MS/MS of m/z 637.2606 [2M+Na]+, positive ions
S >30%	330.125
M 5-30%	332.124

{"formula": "C15H21N3O2S", "instrument": "Bruker timsTOF Pro 2", "collision_energy": "20/40/60 eV combined", "ccs": "244.0"}
